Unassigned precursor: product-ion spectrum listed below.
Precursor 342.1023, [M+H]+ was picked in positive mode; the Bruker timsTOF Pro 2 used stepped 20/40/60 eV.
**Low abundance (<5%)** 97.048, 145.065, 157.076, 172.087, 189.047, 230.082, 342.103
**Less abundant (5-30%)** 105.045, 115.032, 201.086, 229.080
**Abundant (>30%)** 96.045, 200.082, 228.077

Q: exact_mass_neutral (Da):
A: 341.0946
Q: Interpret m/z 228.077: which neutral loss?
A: C4H6N2S
Q: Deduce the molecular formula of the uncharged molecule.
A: C16H15N5O2S
Q: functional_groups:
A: amide, pyridine, thiazole, pyrimidine
Q: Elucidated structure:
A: Cc1cnc(NC(=O)Cc2c(C)nc(-c3ccccn3)[nH]c2=O)s1
Q: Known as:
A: N-(5-methyl-1,3-thiazol-2-yl)-2-[4-methyl-6-oxo-2-(pyridin-2-yl)-1,6-dihydropyrimidin-5-yl]acetamide
